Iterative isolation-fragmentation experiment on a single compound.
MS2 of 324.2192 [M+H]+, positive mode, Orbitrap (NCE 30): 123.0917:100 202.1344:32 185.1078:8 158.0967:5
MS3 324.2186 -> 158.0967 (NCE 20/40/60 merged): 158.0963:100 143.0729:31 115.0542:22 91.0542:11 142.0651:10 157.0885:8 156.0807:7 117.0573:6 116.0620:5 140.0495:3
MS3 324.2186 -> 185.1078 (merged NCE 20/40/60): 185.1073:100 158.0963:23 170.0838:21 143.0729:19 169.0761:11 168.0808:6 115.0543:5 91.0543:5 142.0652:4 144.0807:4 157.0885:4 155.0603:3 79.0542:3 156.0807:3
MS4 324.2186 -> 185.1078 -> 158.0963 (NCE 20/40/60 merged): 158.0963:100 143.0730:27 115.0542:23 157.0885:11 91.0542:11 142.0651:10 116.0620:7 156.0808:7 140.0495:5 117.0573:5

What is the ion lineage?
C19H26N5+ -(C7H13N3)-> C12H13N2+ -(CHN)-> C11H12N+
MolecularFormula: C19H25N5. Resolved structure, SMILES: Cc1ccc(C)c(-n2ncc(NC(C)c3cc(C)n(C)n3)c2C)c1.
